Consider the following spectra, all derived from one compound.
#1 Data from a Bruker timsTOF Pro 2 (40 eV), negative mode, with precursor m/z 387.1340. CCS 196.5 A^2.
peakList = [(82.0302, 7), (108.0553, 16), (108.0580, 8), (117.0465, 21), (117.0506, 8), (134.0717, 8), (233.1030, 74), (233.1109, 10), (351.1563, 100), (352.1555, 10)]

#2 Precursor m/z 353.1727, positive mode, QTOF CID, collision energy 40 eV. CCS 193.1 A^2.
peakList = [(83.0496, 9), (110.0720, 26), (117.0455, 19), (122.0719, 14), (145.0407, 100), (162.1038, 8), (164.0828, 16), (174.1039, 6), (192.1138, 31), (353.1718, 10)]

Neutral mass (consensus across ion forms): 352.1646 from 387.1340 as [M+Cl]-; 352.1654 from 353.1727 as [M+H]+
What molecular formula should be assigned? C18H20N6O2. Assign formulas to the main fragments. from the [M+Cl]- precursor, 351.1563 C18H19N6O2-; 233.1030 C11H13N4O2-; 134.0717 C7H8N3-; 117.0465 C7H5N2-; 108.0553 C5H6N3-. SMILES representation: Cc1nccc(NC2COCCC2NC(=O)c2ccn3cncc3c2)n1.
